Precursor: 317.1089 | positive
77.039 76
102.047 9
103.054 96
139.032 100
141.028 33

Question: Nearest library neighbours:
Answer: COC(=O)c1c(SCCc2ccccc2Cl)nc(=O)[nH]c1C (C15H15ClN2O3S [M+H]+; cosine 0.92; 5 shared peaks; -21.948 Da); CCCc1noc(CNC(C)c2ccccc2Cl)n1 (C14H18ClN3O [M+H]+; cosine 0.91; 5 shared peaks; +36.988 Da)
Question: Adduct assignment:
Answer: [M+H]+
Question: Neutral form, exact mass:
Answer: 316.1012
Question: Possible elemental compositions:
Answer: C14H21ClN2O2S (+1.3 ppm), C19H18ClFO (-4.4 ppm), C14H15F3N2O3 (-5.9 ppm); 61 CHNOPSFCl formulas within 10 ppm
Question: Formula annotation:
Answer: C14H21ClN2O2S
Question: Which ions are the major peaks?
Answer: 139.032 C8H8Cl+; 103.054 C8H7+; 102.047 C8H6+; 77.039 C6H5+
Question: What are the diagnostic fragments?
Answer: 77.039 = phenyl
Question: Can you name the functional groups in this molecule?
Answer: tertiary amine, sulfonamide, benzene ring, pyrrolidine, aryl chloride
Question: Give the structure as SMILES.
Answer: N1(Cc2ccc(C)c(Cl)c2)CCC(S(=O)(=O)NCC)C1
Question: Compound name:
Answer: 1-[(3-chloro-4-methylphenyl)methyl]-N-ethylpyrrolidine-3-sulfonamide
Question: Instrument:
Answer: Bruker timsTOF Pro 2
Question: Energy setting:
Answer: 60 eV
Question: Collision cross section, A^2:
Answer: 173.8
